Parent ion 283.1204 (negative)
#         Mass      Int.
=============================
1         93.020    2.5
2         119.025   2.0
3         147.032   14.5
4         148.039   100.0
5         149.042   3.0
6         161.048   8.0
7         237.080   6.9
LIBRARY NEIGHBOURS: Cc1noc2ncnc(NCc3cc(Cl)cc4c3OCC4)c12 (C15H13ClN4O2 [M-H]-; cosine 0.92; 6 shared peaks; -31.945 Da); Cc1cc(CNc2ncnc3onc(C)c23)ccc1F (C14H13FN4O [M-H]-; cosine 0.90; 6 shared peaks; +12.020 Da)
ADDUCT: [M-H]-
FORMULA: C15H16N4O2
GROUPS: methoxy; benzene ring; pyrimidine
SMILES: COCc1cccc(CNc2ncnc3onc(C)c23)c1
INSTRUMENT: Bruker timsTOF Pro 2
COLLISION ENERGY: 40 eV
CCS: 192.2
